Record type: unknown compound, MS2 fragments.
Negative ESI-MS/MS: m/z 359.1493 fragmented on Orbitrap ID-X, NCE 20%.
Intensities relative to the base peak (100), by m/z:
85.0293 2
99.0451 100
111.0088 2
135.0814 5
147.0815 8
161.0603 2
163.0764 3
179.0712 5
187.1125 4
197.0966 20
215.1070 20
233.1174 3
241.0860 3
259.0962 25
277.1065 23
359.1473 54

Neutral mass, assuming [M-H]-: 359.1493 + 1.0073 = 360.1566 Da.
The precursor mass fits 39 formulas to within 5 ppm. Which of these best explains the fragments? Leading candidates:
C21H25FO2S +1.8 ppm, 94%
C20H24O6 -2.0 ppm, 100%
C13H21FN6O5 +2.3 ppm, 100%
C11H23F3N6O2S +2.9 ppm, 95%
C13H24N6O4S -3.9 ppm, 100%
Result: C20H24O6 (-2.0 ppm, RDBE 9). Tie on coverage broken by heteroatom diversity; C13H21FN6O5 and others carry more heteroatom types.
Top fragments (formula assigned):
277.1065 C15H17O5-, loss of C5H6O
259.0962 C15H15O4-, loss of C5H8O2
241.0860 C15H13O3-, loss of C5H10O3
233.1174 C14H17O3-, loss of C6H6O3
215.1070 C14H15O2-, loss of C6H8O4
197.0966 C14H13O-, loss of C6H10O5
187.1125 C13H15O-, loss of C7H8O5
99.0451 C5H7O2-, loss of C15H16O4
Formula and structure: C20H24O6; C=C1C(=O)OC2CC(C)=CC(=O)C=C(C)C(OC(=O)C(C)=CC)C(O)C12
Compound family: Prenol lipids / Terpene lactones
